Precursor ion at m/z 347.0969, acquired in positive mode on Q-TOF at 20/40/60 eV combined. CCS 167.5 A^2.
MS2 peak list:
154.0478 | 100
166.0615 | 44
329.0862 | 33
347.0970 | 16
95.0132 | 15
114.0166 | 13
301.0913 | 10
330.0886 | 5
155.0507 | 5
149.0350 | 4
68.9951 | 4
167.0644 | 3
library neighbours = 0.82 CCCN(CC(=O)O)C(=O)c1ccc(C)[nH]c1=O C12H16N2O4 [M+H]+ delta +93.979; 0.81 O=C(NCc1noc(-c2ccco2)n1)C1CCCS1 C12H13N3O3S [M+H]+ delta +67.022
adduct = [M+H]+
formula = C13H13F3N4O4
fragments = 329.0862 C13H12F3N4O3+, 301.0913 C12H12F3N4O2+, 166.0615 C7H8N3O2+, 154.0478 C5H7F3NO+, 149.0350 C7H5N2O2+, 114.0166 C2H3F3NO+, 95.0132 C5H3O2+, 68.9951 CF3+
smiles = CC(C)(NC(=O)C(F)(F)F)C(=O)NCc1noc(-c2ccco2)n1
